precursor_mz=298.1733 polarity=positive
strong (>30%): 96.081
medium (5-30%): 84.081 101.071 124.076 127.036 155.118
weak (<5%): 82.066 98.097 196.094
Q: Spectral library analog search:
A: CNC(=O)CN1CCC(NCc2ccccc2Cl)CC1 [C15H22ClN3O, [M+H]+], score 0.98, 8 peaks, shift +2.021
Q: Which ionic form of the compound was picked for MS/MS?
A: [M+H]+
Q: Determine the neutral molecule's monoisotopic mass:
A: 297.1653
Q: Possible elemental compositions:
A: C10H27N5OS2 (+1.1 ppm), C15H21F2N3O (+2.5 ppm), C9H23N5O6 (+4.0 ppm), C12H25F2N3OS (-8.8 ppm), C14H23N3O4 (-9.5 ppm); 18 CHNOPSFCl formulas within 10 ppm
Q: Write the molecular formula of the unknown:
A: C15H21F2N3O
Q: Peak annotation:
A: 196.094 C11H12F2N+; 155.118 C8H15N2O+; 127.036 C7H5F2+; 124.076 C7H10NO+; 101.071 C4H9N2O+; 96.081 C6H10N+; 84.081 C5H10N+
Q: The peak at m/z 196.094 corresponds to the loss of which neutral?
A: C4H10N2O
Q: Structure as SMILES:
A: CNC(=O)CN1CCC(NCc2ccc(F)cc2F)CC1
Q: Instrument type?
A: Bruker timsTOF Pro 2
Q: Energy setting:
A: 40 eV
Q: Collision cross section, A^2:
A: 165.8
